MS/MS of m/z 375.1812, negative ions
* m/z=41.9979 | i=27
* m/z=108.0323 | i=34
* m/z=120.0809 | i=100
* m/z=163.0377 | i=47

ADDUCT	[M-H]-
CANDIDATE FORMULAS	C19H28ClF3N2 (-2.2 ppm), C20H23F3N4 (+2.6 ppm), C22H24N4O2 (-3.9 ppm), C13H26FN8O2P (-4.1 ppm); 35 CHNOPSFCl formulas within 5 ppm
FORMULA	C22H24N4O2
SMILES	Cc1cccc(C)c1NC(=O)CNC(=O)c1cnn(Cc2ccccc2)c1C
INSTRUMENT	Orbitrap ID-X
COLLISION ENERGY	NCE 60%
